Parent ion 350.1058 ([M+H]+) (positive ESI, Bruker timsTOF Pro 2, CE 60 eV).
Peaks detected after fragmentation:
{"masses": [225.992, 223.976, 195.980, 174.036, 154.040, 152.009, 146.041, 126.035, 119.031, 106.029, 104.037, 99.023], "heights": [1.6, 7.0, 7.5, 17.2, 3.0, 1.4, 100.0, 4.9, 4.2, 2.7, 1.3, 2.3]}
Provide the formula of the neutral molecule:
C18H12FN5O2
Major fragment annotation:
174.036 C10H5FNO+, 146.041 C9H5FN+
SMILES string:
c1nc2ccc(F)cc2cc1C(=O)Nc1ccc2[nH]nc(C(N)=O)c2c1
